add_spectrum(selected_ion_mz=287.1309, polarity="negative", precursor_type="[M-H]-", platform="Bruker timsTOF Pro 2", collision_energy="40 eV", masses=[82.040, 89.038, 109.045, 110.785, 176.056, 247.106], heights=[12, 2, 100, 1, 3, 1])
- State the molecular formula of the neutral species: C15H17FN4O
- Groups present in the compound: amide, benzene ring, aryl fluoride
- Putative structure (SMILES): Cn1nncc1C(=O)NC1(Cc2cccc(F)c2)CCC1
